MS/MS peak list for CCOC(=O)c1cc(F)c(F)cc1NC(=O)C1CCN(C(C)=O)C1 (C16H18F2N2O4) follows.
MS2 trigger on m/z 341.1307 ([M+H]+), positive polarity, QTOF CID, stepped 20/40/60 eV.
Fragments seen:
big peaks [30-100%]: 98.060
mid-size peaks [5-30%]: 70.066, 140.071, 224.052, 253.078, 295.089, 341.131
small peaks [0-5%]: 112.076, 156.026, 168.026, 196.058, 299.121
